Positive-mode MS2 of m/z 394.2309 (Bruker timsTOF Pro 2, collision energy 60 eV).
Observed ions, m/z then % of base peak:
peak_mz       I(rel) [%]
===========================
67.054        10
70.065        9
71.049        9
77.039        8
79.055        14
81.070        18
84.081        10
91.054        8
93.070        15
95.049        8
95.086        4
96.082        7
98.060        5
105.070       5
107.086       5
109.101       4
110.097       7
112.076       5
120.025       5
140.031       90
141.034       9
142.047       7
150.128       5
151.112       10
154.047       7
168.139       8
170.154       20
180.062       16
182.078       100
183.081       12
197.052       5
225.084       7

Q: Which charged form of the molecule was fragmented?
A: [M+H]+
Q: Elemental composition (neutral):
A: C21H29F2N3O2
Q: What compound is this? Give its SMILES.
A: O=C(NC1CCN(c2c(F)cccc2F)C1)N1CCCC(C2CCCCO2)C1
Q: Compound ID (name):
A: N-[1-(2,6-difluorophenyl)pyrrolidin-3-yl]-3-(oxan-2-yl)piperidine-1-carboxamide
